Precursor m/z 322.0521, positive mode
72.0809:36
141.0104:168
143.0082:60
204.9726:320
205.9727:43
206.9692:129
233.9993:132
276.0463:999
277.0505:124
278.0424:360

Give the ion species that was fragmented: [M+H]+. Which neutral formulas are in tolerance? C10H10ClF2N5O3 (+2.5 ppm), C12H16ClNO5S (+3.3 ppm), C11H11N7OS2 (-5.7 ppm), C10H10ClF6N3 (-6.0 ppm), C13H6F3N5O2 (-7.9 ppm); 78 CHNOPSFCl formulas within 10 ppm. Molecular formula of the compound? C12H16ClNO5S. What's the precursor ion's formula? C12H17ClNO5S+. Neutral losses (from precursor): CH2O2 (formic acid (or H2O + CO)) to 276.0463. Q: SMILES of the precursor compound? CCCN(CC(=O)O)S(=O)(=O)c1cc(OC)ccc1Cl. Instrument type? Bruker timsTOF Pro 2. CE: 20 eV. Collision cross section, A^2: 161.9.
